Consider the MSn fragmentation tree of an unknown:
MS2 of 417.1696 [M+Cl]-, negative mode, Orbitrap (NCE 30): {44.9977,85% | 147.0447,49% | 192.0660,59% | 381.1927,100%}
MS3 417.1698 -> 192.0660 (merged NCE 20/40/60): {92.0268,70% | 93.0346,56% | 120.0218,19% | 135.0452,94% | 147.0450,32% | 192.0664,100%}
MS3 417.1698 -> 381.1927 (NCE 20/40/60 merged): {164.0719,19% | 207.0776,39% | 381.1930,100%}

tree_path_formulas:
C21H26ClN4O3- -(C11H16ClN3)-> C10H10NO3-
C21H26ClN4O3- -(ClH)-> C21H25N4O3-
Q: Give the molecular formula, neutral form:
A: C21H26N4O3
Q: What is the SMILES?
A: COc1cccc(C(=O)NCC(=O)NCC2CCN(c3ccncc3)CC2)c1
